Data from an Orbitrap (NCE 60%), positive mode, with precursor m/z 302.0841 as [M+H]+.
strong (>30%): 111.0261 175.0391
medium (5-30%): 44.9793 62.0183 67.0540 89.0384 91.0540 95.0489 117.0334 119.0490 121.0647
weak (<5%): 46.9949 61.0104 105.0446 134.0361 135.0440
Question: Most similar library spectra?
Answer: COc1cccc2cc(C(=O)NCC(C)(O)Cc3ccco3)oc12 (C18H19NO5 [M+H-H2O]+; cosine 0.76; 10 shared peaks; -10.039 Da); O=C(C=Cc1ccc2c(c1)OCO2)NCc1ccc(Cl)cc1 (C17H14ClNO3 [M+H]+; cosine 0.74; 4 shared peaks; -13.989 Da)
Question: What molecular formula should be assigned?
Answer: C16H15NO3S
Question: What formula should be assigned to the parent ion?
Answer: C16H16NO3S+
Question: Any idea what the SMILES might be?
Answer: COc1cccc2cc(C(=O)NCCc3ccsc3)oc12
